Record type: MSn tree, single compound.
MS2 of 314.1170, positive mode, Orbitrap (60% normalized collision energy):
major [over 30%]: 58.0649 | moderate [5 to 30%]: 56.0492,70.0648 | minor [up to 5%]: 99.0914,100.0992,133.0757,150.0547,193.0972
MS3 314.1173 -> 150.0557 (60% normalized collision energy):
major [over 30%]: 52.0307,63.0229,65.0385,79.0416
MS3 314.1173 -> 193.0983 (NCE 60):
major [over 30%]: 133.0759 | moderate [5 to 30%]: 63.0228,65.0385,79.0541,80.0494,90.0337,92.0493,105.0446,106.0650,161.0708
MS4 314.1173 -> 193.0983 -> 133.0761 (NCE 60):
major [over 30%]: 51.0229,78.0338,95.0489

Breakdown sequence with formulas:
C13H20N3O4S+ -(C5H12N2O2S)-> C8H8NO2+
Adduct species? [M+H]+. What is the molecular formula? C13H19N3O4S. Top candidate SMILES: O=S(=O)(c1ccc(C(=O)OC)c(C)n1)N1CCN(C)CC1.
